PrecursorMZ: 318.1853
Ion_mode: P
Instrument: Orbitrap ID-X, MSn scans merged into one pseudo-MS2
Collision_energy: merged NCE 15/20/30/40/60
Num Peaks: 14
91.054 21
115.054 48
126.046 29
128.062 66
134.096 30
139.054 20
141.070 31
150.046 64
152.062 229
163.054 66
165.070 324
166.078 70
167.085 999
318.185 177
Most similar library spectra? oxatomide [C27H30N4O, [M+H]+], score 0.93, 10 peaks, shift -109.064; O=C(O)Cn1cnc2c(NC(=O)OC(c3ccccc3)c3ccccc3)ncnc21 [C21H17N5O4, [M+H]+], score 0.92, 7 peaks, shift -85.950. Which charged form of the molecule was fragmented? [M+H]+. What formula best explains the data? C22H23NO. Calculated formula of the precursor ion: C22H24NO+. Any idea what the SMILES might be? CC(NCc1ccc(-c2ccccc2)cc1)C(O)c1ccccc1.
